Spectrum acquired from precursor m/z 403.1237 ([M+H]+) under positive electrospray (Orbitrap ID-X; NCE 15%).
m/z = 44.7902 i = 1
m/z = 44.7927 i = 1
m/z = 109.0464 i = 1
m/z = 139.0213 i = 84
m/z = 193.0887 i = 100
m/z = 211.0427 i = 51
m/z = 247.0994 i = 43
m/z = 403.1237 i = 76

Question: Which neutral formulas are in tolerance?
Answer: C17H13F3N8O (0.0 ppm), C13H27ClN4O4S2 (+0.5 ppm), C19H19FN4O3S (+0.6 ppm), C13H19ClN8O5 (-0.7 ppm), C16H18ClF3N6O (-4.6 ppm); 91 CHNOPSFCl formulas within 5 ppm
Question: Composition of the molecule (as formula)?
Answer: C19H19FN4O3S
Question: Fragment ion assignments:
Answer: 211.0427 C10H11O3S+, 193.0887 C9H10FN4+, 139.0213 C7H7OS+
Question: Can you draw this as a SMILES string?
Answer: C(CC(=O)Nc1ncn(Cc2cccc(F)c2)n1)S(=O)(=O)c1ccc(C)cc1
Question: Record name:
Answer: N-{1-[(3-fluorophenyl)methyl]-1H-1,2,4-triazol-3-yl}-3-(4-methylbenzenesulfonyl)propanamide
